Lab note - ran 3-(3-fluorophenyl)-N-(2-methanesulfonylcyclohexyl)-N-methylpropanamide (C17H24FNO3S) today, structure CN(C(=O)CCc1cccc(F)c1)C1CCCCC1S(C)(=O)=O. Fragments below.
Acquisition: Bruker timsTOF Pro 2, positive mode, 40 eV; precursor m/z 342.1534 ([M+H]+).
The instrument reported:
STRONG (>30%): m/z 192.1060 [C8H18NO2S+] 123.0608 [C8H8F+] 112.1125 [C7H14N+]
MEDIUM (5-30%): m/z 103.0546 [C8H7+]
WEAK (<5%): m/z 81.0700 [C6H9+] 109.0454 [C7H6F+]
CCS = 172.6
